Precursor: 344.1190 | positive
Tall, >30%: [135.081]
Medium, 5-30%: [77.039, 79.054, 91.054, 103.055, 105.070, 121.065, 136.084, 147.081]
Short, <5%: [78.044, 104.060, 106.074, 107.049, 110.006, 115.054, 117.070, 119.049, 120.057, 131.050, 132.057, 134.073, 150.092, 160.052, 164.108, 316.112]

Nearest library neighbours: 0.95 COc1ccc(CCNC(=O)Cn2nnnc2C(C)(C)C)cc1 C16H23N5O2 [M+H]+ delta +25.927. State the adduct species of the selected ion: [M+H]+. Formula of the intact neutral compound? C16H17N5O2S. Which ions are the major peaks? 147.081 C10H11O+, 135.081 C9H11O+, 121.065 C8H9O+, 105.070 C8H9+, 103.055 C8H7+, 91.054 C7H7+, 79.054 C6H7+, 77.039 C6H5+. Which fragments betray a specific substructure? 121.065 = methoxybenzyl; 91.054 = benzyl/tropylium; 77.039 = phenyl. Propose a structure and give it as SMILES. O=C(Cn1nnc(-c2cccs2)n1)NCCc1ccc(OC)cc1. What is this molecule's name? N-[2-(4-methoxyphenyl)ethyl]-2-[5-(thiophen-2-yl)-2H-1,2,3,4-tetrazol-2-yl]acetamide. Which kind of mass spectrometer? Bruker timsTOF Pro 2. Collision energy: stepped 20/40/60 eV. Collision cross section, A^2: 172.9.
